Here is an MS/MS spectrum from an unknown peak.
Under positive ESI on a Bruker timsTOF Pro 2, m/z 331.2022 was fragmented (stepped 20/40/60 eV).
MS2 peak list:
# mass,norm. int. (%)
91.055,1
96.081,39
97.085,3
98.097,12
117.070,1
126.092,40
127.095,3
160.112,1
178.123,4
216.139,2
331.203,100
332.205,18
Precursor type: [M+H]+. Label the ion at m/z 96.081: C6H10N+. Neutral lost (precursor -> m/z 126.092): C12H15NO2. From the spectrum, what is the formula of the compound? C19H26N2O3. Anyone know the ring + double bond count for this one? 8. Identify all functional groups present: amide; tertiary amine; benzene ring; morpholine; pyrrolidine. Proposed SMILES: CC1(c2ccccc2)CN(C(=O)C2CN3CCCC3CO2)CCO1.
